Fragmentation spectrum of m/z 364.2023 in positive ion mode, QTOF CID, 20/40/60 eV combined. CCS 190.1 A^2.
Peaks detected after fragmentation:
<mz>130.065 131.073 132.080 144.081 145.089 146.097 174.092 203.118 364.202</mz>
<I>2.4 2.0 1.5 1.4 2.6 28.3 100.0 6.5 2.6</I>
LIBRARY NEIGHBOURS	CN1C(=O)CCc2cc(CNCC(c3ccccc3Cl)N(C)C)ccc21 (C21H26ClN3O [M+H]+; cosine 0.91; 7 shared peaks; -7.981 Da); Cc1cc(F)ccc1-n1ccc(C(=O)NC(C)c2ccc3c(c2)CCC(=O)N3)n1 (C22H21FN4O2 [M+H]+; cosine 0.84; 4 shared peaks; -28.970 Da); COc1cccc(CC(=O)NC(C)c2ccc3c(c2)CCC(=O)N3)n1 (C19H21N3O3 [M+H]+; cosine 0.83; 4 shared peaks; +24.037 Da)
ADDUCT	[M+H]+
NEUTRAL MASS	363.1947
FORMULA	C22H25N3O2
SMILES	CN1C(=O)CCc2cc(CNc3cccc(N4CCCCC4=O)c3)ccc21
